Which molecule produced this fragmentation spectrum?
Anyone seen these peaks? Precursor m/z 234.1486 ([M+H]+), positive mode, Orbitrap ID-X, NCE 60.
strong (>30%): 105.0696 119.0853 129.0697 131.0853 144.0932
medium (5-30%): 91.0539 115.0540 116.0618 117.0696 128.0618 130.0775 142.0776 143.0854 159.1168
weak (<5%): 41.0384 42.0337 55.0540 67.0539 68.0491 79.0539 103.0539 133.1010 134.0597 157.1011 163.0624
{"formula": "C14H19NO2", "smiles": "Cc1cccc(C2CCCN2CC(=O)O)c1C"}
